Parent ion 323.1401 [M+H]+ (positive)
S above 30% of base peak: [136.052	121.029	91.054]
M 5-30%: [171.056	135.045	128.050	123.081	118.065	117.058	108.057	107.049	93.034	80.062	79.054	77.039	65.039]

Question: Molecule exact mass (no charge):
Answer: 322.1317
Question: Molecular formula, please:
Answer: C19H18N2O3
Question: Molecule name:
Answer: N-(isoquinolin-4-yl)-3,5-dimethoxy-4-methylbenzamide
Question: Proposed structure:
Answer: c1ncc2ccccc2c1NC(=O)c1cc(OC)c(C)c(OC)c1
Question: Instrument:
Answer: Bruker timsTOF Pro 2
Question: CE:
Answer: 60 eV
Question: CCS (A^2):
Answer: 183.7
